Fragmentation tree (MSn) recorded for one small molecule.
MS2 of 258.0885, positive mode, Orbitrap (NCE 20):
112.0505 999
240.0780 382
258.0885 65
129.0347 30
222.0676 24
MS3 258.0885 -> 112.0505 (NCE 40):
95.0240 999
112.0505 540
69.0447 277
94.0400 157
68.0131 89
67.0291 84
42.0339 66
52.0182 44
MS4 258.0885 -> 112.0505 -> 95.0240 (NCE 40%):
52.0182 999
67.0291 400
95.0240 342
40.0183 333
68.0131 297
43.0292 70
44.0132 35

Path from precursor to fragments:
C10H13FN3O4+ -(C6H7FO3)-> C4H6N3O+ -(H3N)-> C4H3N2O+
Precursor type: [M+H]+. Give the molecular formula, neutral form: C10H12FN3O4. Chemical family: Nucleosides, nucleotides, and analogues > Nucleoside and nucleotide analogues > Cyclopentyl nucleosides. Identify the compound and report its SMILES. Nc1ccn(C2C(F)=C(CO)C(O)C2O)c(=O)n1.
